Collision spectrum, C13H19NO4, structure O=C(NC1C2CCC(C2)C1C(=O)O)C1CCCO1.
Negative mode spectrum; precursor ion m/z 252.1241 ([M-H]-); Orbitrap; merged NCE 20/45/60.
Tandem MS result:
strong (>30%): 114.056 [C5H8NO2-] 252.124 [C13H18NO4-]
medium (5-30%): 41.998 [CNO-] 72.009 [C2H2NO2-] 84.045 [C4H6NO-]
weak (<5%): 96.045 [C5H6NO-]
